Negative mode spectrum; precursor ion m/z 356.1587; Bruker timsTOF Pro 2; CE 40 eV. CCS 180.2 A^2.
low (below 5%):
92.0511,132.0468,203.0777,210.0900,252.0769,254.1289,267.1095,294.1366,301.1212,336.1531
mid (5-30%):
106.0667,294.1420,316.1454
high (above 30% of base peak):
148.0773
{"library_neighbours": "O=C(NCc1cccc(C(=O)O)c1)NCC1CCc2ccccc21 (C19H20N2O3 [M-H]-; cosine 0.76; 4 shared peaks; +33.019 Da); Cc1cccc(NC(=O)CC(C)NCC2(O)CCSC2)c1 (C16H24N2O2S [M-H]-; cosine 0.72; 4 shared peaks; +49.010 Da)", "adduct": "[M-H]-", "neutral_mass": "357.1664", "formula": "C17H22F3N3O2", "neutral_losses": "FH (hydrogen fluoride) to 336.1531", "smiles": "CC(=O)Nc1ccc(C)c(C(=O)NCC2CCN(CC(F)(F)F)C2)c1", "name": "5-acetamido-2-methyl-N-{[1-(2,2,2-trifluoroethyl)pyrrolidin-3-yl]methyl}benzamide"}
